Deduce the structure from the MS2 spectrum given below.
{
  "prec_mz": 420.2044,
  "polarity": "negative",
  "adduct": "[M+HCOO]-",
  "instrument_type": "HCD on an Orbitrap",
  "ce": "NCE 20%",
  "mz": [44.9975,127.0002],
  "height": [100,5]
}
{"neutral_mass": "375.2059", "precursor_ion": "C23H26N5O3-", "formula": "C22H25N5O", "rdbe": "13", "groups": "amide; nitrile; benzene ring; indole; piperidine; imidazole", "name": "4-{3-[4-(5-methyl-1H-imidazol-1-yl)piperidine-1-carbonyl]-1H-indol-1-yl}butanenitrile", "smiles": "Cc1cncn1C1CCN(C(=O)c2cn(CCCC#N)c3ccccc23)CC1"}
